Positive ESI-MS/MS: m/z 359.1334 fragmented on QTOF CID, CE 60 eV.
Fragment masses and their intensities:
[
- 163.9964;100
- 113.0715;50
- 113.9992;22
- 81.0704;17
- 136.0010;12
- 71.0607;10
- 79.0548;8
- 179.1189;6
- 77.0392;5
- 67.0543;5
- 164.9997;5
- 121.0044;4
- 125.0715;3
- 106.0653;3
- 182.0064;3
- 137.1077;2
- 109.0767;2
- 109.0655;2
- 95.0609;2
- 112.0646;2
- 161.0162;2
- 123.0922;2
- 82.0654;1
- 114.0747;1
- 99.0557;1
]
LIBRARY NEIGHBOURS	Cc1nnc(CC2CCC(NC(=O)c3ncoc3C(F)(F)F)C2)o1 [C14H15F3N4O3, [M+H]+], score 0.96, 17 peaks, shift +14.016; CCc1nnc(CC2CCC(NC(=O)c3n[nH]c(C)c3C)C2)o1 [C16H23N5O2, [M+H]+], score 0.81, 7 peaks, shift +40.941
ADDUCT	[M+H]+
CANDIDATE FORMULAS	C15H17F3N4O3 (+2.4 ppm), C15H25F3O2S2 (+3.7 ppm), C9H18F3N8O2P (+5.3 ppm), C14H19FN4O6 (-7.6 ppm); 89 CHNOPSFCl formulas within 10 ppm
FORMULA	C15H17F3N4O3
FRAGMENTS	163.9964 C5HF3NO2+, 136.0010 C4HF3NO+, 125.0715 C6H9N2O+, 113.0715 C5H9N2O+, 106.0653 C7H8N+, 81.0704 C6H9+, 71.0607 C3H7N2+, 67.0543 C5H7+
RDBE	8
GROUPS	amide; trifluoromethyl
SMILES	CCc1nnc(CC2CCC(NC(=O)c3ncoc3C(F)(F)F)C2)o1
